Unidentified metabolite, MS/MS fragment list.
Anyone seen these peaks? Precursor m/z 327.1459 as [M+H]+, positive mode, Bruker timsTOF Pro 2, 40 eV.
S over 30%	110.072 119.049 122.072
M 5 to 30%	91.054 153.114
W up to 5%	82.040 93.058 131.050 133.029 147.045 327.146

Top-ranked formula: C17H18N4O3
In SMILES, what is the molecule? CN(Cc1nnc2n1CCC2)C(=O)C1Cc2ccccc2C(=O)O1
